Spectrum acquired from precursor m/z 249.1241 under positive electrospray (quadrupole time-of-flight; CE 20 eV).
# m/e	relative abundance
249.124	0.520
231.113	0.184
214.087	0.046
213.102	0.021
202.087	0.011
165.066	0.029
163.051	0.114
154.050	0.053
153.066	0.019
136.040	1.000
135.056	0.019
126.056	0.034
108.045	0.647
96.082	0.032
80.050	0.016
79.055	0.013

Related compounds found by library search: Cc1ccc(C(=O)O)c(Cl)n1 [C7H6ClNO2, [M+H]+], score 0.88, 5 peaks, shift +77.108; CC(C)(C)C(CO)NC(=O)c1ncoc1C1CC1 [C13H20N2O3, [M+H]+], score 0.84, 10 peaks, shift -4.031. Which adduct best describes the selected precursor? [M+H]+. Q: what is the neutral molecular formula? C13H16N2O3. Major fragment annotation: 231.113 C13H15N2O2+; 214.087 C13H12NO2+; 163.051 C8H7N2O2+; 136.040 C7H6NO2+; 126.056 C6H8NO2+; 108.045 C6H6NO+; 96.082 C6H10N+. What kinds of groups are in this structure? amide; alcohol; pyridine. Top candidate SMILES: Cc1cc(O)nc(C(=O)N2CC(O)(C3CC3)C2)c1.
